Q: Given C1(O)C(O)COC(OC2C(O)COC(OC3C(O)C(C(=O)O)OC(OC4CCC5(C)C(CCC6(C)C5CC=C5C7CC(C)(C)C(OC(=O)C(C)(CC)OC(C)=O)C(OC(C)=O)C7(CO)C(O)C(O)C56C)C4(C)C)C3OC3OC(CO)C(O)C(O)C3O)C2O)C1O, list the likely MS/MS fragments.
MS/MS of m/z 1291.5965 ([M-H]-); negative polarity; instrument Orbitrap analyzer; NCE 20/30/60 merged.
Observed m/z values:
159.0660:999 117.0552:773 89.0240:768 99.0450:760
